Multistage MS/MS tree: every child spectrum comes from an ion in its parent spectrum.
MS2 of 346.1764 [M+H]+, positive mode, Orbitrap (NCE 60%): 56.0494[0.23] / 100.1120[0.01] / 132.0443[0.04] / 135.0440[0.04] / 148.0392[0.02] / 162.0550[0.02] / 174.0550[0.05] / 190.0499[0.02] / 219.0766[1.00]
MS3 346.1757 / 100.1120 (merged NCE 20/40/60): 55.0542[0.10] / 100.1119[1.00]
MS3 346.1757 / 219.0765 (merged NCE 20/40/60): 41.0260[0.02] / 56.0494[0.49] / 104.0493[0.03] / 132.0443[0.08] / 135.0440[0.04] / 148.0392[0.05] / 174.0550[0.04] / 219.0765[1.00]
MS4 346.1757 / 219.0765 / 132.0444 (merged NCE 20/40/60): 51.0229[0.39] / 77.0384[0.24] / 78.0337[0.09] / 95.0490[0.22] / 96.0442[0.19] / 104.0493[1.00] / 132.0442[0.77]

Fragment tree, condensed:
C18H24N3O4+, minus C12H10N2O4 gives C6H14N+
C18H24N3O4+, minus C7H13NO gives C11H11N2O3+, minus C3H5NO2 gives C8H6NO+
1. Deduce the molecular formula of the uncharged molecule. C18H23N3O4
2. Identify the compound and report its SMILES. CC1CCN(C(=O)CN2CCN(c3ccc4c(c3)OCO4)C2=O)CC1
